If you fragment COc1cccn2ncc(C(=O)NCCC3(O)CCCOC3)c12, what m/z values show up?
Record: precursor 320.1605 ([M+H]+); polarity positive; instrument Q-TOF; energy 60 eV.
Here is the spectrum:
(77.027 | 8) "C5H3N+"
(92.050 | 4) "C6H6N+"
(104.037 | 23) "C6H4N2+"
(120.045 | 3) "C7H6NO+"
(132.032 | 37) "C7H4N2O+"
(160.027 | 100) "C8H4N2O2+"
(175.051 | 42) "C9H7N2O2+"
Collision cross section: 175.8
